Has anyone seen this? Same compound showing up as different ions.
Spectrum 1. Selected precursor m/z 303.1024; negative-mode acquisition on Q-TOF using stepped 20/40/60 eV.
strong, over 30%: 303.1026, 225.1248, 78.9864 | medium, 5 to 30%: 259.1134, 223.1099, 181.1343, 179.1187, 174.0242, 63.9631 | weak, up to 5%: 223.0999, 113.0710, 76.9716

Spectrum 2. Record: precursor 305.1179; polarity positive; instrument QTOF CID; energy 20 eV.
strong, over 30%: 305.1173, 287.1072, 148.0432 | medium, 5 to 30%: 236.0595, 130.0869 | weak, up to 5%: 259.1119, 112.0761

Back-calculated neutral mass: 304.1097 from 303.1024 as [M-H]-, 304.1106 from 305.1179 as [M+H]+.
What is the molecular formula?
C12H20N2O5S
Major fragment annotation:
from the [M+H]+ precursor, 287.1072 C12H19N2O4S+; 259.1119 C11H19N2O3S+; 148.0432 C5H10NO2S+; 130.0869 C6H12NO2+; 112.0761 C6H10NO+
Structure, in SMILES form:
CS(=O)(=O)N1CCCC1C(=O)N1CCCC(C(=O)O)C1
